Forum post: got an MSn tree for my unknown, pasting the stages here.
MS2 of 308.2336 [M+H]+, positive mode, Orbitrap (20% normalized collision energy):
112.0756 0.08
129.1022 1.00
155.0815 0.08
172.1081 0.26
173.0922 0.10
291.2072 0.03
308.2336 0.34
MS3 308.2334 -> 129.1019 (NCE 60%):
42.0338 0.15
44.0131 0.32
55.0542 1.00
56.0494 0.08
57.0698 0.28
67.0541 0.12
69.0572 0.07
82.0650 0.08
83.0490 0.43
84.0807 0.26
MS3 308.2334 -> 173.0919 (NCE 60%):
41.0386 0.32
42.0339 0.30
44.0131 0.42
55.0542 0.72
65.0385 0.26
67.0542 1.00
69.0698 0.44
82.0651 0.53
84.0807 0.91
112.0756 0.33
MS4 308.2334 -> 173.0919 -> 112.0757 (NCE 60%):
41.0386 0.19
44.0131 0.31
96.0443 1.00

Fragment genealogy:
C17H30N3O2+ -(C11H17NO)-> C6H13N2O+
Formula	C17H29N3O2
Smiles	CC1CN(C(=O)NC2CCC3CCCCC3C2)CC1C(N)=O
